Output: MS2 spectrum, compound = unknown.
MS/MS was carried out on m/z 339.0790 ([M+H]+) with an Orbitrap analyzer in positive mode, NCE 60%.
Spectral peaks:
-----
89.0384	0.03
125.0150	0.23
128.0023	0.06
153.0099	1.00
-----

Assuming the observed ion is [M+H]+, M is 339.0790 - 1.0073 = 338.0717 Da.
Exam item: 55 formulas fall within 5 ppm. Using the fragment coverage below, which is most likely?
C13H15ClN6OS +0.2 ppm, 100%
C16H16FO5P -0.6 ppm, 100%
C20H15ClO3 +2.2 ppm, 100%
C19H15O4P +2.7 ppm, 100%
C13H15ClN6OS and C20H15ClO3 explain the fragments about equally well. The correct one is C13H15ClN6OS (+0.2 ppm, RDBE 9).
Fragment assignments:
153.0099 C8H6ClO+, loss of C5H10N6S
128.0023 C2H2N5S+, loss of C11H14ClNO
125.0150 C7H6Cl+, loss of C6H10N6OS; chlorobenzyl
Solution: 2-chloro-4-methyl-N-[(2-propyl-2H-tetrazol-5-yl)carbamothioyl]benzamide (C13H15ClN6OS), SMILES CCCn1nnc(NC(=S)NC(=O)c2ccc(C)cc2Cl)n1.
